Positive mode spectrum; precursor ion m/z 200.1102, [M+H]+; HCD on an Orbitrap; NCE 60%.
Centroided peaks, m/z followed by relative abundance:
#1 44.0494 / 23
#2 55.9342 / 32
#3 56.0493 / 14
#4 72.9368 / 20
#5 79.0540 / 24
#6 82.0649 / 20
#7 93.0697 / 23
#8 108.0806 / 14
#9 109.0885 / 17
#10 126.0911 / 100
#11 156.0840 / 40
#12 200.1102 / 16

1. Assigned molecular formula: C10H17NOS
2. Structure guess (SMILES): CC1OC2(CS1)CN1CCC2CC1
3. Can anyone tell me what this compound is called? Cevimeline
